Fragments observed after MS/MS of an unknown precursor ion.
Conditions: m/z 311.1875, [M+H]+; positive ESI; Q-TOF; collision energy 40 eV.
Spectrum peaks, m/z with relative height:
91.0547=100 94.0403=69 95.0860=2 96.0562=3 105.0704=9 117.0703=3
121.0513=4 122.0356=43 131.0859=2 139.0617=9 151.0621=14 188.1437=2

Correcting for [M+H]+, the parent compound comes out at 311.1875 - 1.0073 = 310.1802 Da.
Tolerance 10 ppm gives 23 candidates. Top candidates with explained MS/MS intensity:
C15H23FN4O2 -0.9 ppm, 100%
C18H22N4O +2.8 ppm, 100%
C18H30S2 +4.3 ppm, 54%
C11H19FN10 +7.8 ppm, 74%
C15H26N4OS -8.1 ppm, 100%
Fragment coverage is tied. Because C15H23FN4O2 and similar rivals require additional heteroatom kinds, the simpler C18H22N4O is chosen (+2.8 ppm; RDBE 10).
Proposed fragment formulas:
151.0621 C6H7N4O+, loss of C12H16
139.0617 C5H7N4O+, loss of C13H16
122.0356 C5H4N3O+, loss of C13H19N
94.0403 C4H4N3+, loss of C14H19NO
91.0547 C7H7+, loss of C11H16N4O; benzyl/tropylium
The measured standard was 3-amino-N-(1-cyclopentyl-2-phenylethyl)pyrazine-2-carboxamide (C18H22N4O), SMILES Nc1nccnc1C(=O)NC(Cc1ccccc1)C1CCCC1.
